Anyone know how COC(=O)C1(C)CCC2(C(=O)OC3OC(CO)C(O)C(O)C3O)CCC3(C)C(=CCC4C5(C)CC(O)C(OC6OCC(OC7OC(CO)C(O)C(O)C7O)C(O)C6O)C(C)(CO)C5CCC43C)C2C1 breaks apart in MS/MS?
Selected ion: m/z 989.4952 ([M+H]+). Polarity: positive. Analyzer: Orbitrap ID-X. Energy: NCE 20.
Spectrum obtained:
(115.039 0.438); (145.049 0.461); (187.149 0.750); (295.101 0.438); (451.320 0.537); (479.317 0.680)
(497.328 1.000); (515.337 0.566)
